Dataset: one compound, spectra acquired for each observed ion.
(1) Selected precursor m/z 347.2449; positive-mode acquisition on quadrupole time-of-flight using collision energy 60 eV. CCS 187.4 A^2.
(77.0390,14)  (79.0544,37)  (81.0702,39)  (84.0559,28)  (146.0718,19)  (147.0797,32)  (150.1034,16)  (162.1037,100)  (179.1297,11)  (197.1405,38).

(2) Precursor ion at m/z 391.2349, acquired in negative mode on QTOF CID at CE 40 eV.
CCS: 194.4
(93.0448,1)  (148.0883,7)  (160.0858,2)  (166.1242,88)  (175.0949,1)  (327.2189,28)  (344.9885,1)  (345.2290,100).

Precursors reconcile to 346.2376 from 347.2449 as [M+H]+, 346.2367 from 391.2349 as [M+HCOO]-.
formula	C19H30N4O2
fragments	from the [M+H]+ precursor, 197.1405 C9H17N4O+, 162.1037 C9H12N3+, 147.0797 C10H11O+, 81.0702 C6H9+, 79.0544 C6H7+
smiles	Cn1cnnc1C1CC(O)C(CNC(=O)C(C2CCC2)C2CCC2)C1
